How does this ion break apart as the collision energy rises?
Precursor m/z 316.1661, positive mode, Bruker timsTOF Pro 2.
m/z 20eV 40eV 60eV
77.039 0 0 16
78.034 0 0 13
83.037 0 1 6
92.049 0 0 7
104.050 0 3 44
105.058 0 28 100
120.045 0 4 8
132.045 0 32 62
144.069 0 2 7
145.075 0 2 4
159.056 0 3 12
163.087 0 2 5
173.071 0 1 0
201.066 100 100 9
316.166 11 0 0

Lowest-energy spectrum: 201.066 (C11H9N2O2+) on top. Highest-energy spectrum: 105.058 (C7H7N+) on top.
Q: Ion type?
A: [M+H]+
Q: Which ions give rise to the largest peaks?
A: 201.066 C11H9N2O2+, 159.056 C9H7N2O+, 132.045 C8H6NO+, 105.058 C7H7N+, 104.050 C7H6N+, 78.034 C5H4N+, 77.039 C6H5+
Q: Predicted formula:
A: C17H21N3O3
Q: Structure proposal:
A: CN(C(=O)c1ccc(NCc2ccon2)cc1)C1CCOCC1
